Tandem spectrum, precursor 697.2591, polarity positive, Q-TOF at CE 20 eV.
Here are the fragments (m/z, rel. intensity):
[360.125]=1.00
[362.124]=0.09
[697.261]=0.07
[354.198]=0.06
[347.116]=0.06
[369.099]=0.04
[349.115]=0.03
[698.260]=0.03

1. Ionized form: [2M+Na]+
2. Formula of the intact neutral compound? C17H23NO4S
